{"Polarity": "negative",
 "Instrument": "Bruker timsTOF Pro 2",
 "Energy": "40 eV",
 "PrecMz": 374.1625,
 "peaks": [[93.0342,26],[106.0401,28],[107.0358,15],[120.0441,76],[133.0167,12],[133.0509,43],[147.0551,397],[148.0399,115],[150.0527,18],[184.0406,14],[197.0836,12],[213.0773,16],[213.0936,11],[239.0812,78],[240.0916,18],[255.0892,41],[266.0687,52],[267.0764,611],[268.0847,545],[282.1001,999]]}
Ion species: [M-H]-. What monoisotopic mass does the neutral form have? 375.1695. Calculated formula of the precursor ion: C21H20N5O2-. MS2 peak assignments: 282.1001 C14H12N5O2-, 268.0847 C13H10N5O2-, 267.0764 C13H9N5O2-. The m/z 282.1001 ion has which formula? C14H12N5O2-. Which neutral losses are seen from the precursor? C7H8 (toluene) to 282.1001. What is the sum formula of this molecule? C21H21N5O2. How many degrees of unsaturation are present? 14. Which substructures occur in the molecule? methoxy; benzene ring; pyrimidine. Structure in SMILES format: COc1cc(CNc2cc(C)nc3ncnn23)ccc1OCc1ccccc1.
